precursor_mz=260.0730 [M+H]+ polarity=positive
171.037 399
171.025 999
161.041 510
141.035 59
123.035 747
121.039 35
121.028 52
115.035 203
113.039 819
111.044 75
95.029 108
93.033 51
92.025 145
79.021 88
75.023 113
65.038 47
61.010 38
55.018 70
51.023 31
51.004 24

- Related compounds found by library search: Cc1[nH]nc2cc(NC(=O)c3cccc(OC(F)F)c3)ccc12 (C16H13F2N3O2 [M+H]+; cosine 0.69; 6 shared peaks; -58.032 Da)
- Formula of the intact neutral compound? C11H11F2NO4
- What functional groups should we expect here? carboxylic acid; amide; benzene ring
- SMILES: C(CC(=O)O)NC(=O)c1cccc(OC(F)F)c1
- Instrument: Orbitrap ID-X
- Energy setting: NCE 60
